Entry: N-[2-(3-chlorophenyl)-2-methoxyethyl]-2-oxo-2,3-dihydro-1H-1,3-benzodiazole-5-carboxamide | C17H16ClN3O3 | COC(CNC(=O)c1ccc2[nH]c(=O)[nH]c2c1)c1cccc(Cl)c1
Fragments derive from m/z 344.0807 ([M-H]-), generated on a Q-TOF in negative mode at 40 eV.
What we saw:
mz|height|annotation
132.0329|25|
133.0408|19|C7H5N2O-
146.0484|4|
160.0275|6|
176.0466|6|C8H6N3O2-
188.0468|100|C9H6N3O2-
312.0558|4|C16H11ClN3O2-
344.0815|12|C17H15ClN3O3-
Ion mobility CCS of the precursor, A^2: 190.9
